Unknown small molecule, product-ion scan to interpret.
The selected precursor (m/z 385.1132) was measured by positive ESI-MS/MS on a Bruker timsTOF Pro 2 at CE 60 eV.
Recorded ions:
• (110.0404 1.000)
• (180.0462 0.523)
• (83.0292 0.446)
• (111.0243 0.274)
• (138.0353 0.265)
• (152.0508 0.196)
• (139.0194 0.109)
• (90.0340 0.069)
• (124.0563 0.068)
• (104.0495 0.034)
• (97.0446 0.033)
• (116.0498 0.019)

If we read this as [M+H]+, the neutral should be 385.1132 - 1.0073 = 384.1059 Da.
Of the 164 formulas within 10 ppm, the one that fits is C19H17FN4O2S (+0.8 ppm, RDBE 13).
Working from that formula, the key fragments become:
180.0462 C9H7FNO2+, loss of C10H11N3S
152.0508 C8H7FNO+, loss of C11H11N3OS
138.0353 C7H5FNO+, loss of C12H13N3OS
124.0563 C7H7FN+, loss of C12H11N3O2S
110.0404 C6H5FN+, loss of C13H13N3O2S
104.0495 C7H6N+, loss of C12H12FN3O2S
97.0446 C6H6F+, loss of C13H12N4O2S
90.0340 C6H4N+, loss of C13H14FN3O2S
Parts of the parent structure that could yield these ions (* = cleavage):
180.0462 *C(=O)c1cc(NC(C)=O)ccc1F
152.0508 *c1cc(NC(C)=O)ccc1F
110.0404 *Nc1ccc(F)c(*)c1
97.0446 *c1ccc(F)c(*)c1
Here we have N-[5-(2,4-dimethylphenyl)-1,3,4-thiadiazol-2-yl]-5-acetamido-2-fluorobenzamide, C19H17FN4O2S, whose SMILES is CC(=O)Nc1ccc(F)c(C(=O)Nc2nnc(-c3ccc(C)cc3C)s2)c1.
